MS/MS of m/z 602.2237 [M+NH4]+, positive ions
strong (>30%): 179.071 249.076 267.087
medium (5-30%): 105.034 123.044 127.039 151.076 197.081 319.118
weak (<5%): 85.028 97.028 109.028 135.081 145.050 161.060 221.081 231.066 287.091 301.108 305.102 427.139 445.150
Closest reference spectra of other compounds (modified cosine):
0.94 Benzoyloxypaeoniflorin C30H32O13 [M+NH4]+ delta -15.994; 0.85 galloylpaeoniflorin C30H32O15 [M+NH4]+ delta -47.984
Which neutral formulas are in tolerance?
C30H32O12 (+0.9 ppm), C18H33ClN10O8S (+1.1 ppm), C25H32ClF2N6O4P (+3.3 ppm), C34H27F3N2O4 (-4.1 ppm); 363 CHNOPSFCl formulas within 5 ppm
Best-fit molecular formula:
C30H32O12
Precursor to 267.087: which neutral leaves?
C17H21NO6
Structural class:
Terpene glycosides
Report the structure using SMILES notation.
CC12CC3(O)OC(O1)C1(COC(=O)c4ccccc4)C3CC21OC1OC(COC(=O)c2ccccc2)C(O)C(O)C1O
Common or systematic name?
Benzoylpaeoniflorin
Where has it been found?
Paeonia lactiflora, Paeonia emodi and 6 more
Instrument:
Orbitrap ID-X
Which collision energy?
20% (normalized)
